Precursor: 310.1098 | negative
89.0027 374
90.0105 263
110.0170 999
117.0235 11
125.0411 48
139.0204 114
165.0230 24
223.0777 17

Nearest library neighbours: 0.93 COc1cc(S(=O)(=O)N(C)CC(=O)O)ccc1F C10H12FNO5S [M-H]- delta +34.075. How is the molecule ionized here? [M-H]-. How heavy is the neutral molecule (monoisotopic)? 311.1169. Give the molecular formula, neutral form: C15H18FNO5. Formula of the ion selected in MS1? C15H17FNO5-. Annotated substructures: carboxylic acid, amide, methoxy, benzene ring, aryl fluoride. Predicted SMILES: COc1cc(C(=O)NC(C(=O)O)C2CCOCC2)ccc1F. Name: 2-[(4-fluoro-3-methoxyphenyl)formamido]-2-(oxan-4-yl)acetic acid. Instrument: Bruker timsTOF Pro 2. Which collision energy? 60 eV. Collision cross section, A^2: 176.2.
